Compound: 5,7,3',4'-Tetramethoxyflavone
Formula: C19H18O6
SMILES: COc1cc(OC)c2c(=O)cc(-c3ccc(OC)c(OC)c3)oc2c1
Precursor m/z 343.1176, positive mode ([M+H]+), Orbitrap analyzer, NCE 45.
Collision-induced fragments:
above 30% of base peak | 299.093 [C17H15O5+],327.087 [C18H15O6+],328.095 [C18H16O6+],343.119 [C19H19O6+]
5-30% | 167.034,282.089 [C17H14O4+],298.086 [C17H14O5+],313.073 [C17H13O6+]
